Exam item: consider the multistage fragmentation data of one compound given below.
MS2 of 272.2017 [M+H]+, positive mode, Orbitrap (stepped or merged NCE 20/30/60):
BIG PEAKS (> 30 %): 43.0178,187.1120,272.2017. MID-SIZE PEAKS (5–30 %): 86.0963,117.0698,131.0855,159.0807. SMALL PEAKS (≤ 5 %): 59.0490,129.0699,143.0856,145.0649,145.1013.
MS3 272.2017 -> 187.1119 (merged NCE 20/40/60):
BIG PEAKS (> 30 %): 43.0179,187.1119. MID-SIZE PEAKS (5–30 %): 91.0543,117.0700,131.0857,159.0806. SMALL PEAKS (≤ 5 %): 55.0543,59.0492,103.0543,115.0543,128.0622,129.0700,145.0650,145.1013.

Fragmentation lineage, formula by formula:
C18H26NO+ -(C5H11N)-> C13H15O+
Formula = C18H25NO
Smiles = C1CCN(CCC2(C)C(=O)CCc3ccccc32)CC1
Name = Nepinalone
